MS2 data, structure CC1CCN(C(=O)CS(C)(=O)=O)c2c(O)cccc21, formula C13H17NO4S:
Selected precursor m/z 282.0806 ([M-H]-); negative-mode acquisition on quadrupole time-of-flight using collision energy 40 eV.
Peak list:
- mz[162.0909]=12 C10H12NO-
- mz[158.0573]=4
- mz[134.0613]=16 C8H8NO-
- mz[120.0473]=5 C4H10NOS-
- mz[118.9806]=100 C3H3O3S-
- mz[103.9563]=43 C2O3S-
- mz[93.0011]=4 C2H5O2S-
- mz[92.9992]=6
- mz[78.9850]=6 CH3O2S-
- mz[63.9618]=16 O2S-
CCS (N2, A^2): 160.4
